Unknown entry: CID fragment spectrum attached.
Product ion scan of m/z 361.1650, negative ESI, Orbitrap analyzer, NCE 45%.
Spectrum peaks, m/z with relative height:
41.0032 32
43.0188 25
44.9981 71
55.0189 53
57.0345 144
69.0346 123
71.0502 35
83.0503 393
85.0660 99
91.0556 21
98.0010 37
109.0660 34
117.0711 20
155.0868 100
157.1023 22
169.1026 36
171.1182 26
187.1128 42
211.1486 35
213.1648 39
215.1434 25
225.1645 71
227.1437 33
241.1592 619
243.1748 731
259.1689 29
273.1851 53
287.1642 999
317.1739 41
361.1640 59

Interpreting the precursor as [M-H]- gives M = 361.1650 + 1.0073, i.e. 362.1723 Da.
32 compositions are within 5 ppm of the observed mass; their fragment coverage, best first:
C20H26O6 -1.8 ppm, 100%
C12H29F2N4O2PS +1.6 ppm, 99%
C11H28FN4O6P -2.1 ppm, 98%
C14H27N4O5P +1.0 ppm, 97%
Highest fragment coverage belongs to C20H26O6, which deviates by -1.8 ppm and has RDBE 8.
Identify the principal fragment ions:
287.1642 C18H23O3-, loss of C2H2O3
243.1748 C17H23O-, loss of C3H2O5
241.1592 C17H21O-, loss of C3H4O5
225.1645 C17H21-, loss of C3H4O6
155.0868 C12H11-, loss of C8H14O6
85.0660 C5H9O-, loss of C15H16O5
83.0503 C5H7O-, loss of C15H18O5
69.0346 C4H5O-, loss of C16H20O5
57.0345 C3H5O-, loss of C17H20O5
Portions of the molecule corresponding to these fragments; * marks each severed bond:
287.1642 *C=C(*)CCC1(C)C(C)CCC23COC(=O)C2=CC(O)CC31
What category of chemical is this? Lipids and lipid-like molecules > Prenol lipids > Terpene lactones
Structure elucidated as CC1CCC23COC(=O)C2=CC(O)CC3C1(C)CCC1=CC(=O)OC1O; its formula is C20H26O6.
